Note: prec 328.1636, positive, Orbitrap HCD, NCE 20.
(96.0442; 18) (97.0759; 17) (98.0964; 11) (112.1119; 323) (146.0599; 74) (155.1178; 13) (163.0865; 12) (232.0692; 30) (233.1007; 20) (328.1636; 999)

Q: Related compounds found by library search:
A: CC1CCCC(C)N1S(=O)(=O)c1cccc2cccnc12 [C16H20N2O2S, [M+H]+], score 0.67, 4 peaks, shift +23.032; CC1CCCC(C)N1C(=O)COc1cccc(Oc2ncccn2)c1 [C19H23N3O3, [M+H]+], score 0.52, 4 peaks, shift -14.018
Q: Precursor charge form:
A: [M+H]+
Q: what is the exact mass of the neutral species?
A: 327.1558
Q: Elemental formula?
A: C16H20F3N3O
Q: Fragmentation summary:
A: 146.0599 C9H8NO+, 112.1119 C7H14N+
Q: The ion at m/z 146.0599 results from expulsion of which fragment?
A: C7H13F3N2
Q: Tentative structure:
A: O=C(CN1CCCCCC1)NN=Cc1cccc(C(F)(F)F)c1
Q: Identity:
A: 2-(1-azepanyl)-N'-[3-(trifluoromethyl)benzylidene]acetohydrazide
